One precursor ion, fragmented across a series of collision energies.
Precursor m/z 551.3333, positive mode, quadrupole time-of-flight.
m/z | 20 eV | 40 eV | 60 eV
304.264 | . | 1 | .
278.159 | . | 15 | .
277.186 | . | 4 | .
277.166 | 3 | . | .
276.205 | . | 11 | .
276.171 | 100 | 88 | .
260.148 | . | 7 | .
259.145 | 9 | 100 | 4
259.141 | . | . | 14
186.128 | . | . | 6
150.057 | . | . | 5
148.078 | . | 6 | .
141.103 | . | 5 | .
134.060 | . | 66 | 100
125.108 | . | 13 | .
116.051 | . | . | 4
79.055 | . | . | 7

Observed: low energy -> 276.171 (C15H22N3O2+) base peak; high energy -> 134.060 (C8H8NO+) base peak.
1. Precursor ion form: [2M+H]+
2. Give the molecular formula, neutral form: C15H21N3O2
3. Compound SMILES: NCc1ccc(C(=O)N2CCCC(CC(N)=O)C2)cc1
